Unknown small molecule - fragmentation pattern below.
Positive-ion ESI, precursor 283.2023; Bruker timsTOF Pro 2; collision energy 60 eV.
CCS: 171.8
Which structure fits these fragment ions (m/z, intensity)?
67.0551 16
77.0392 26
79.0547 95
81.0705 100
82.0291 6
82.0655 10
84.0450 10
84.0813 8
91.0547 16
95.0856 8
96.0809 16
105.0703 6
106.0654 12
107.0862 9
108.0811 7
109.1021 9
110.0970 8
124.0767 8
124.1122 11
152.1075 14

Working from [M+H]+: M = 283.2023 - 1.0073 = 282.1950 Da.
Against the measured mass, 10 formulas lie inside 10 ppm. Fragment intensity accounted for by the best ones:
C8H26N8OS 0.0 ppm, 2%
C15H26N2O3 +2.4 ppm, 100%
C13H28F2N2S +3.2 ppm, 2%
C13H23FN6 -6.4 ppm, 90%
C8H23FN8O2 +7.9 ppm, 6%
Unlike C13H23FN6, C15H26N2O3 can explain m/z 124.0767, namely as C7H10NO+.
Fragment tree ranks C15H26N2O3 first (+2.4 ppm, RDBE 4).
Subformula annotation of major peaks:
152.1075 C9H14NO+, loss of C6H13NO2
96.0809 C6H10N+, loss of C9H17NO3
91.0547 C7H7+, loss of C8H20N2O3
81.0705 C6H9+, loss of C9H18N2O3
79.0547 C6H7+, loss of C9H20N2O3
77.0392 C6H5+, loss of C9H22N2O3
67.0551 C5H7+, loss of C10H20N2O3
Interpreted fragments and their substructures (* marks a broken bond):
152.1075 *C(=O)N1CCC(C2CC2)CC1
Correct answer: CC(C)C(CNC(=O)N1CCC(C2CC2)CC1)C(=O)O with formula C15H26N2O3
